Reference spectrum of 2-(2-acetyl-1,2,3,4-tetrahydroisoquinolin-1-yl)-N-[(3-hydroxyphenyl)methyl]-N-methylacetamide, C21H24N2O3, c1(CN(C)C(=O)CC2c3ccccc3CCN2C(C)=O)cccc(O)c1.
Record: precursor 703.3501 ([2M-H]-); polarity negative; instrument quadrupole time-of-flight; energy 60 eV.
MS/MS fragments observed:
160.077 170
178.087 941
280.135 346
292.136 999
Collision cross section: 257.6
